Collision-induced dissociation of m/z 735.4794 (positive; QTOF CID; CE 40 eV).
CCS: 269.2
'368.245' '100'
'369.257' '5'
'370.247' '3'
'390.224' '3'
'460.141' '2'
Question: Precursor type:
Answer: [2M+H]+
Question: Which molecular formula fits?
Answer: C21H29N5O
